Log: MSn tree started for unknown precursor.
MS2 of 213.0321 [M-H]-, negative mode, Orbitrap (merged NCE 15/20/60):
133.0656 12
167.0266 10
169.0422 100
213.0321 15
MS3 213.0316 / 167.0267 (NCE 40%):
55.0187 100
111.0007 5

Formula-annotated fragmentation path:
C10H10ClO3-, minus CH2O2 gives C9H8ClO-
1. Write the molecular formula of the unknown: C10H11ClO3
2. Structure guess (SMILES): CCC(O)(C(=O)O)c1cccc(Cl)c1
3. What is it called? 2-(3-chlorophenyl)-2-hydroxybutanoic acid
